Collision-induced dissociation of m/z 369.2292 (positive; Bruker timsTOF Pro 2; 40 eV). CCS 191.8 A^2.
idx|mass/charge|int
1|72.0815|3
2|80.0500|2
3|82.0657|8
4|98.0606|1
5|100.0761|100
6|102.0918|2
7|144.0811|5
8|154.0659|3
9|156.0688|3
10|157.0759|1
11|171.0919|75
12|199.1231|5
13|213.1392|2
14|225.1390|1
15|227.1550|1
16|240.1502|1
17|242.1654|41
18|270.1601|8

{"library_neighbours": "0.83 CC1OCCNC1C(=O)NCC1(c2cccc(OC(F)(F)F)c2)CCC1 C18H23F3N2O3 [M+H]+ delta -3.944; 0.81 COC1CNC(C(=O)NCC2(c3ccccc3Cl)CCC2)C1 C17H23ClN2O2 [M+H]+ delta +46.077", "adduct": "[M+H]+", "neutral_mass": "368.2212", "formula": "C21H28N4O2", "smiles": "c1ccc(-n2ncc3c2CC(C)(C)CN(C(=O)C2NCCOC2C)C3)cc1"}
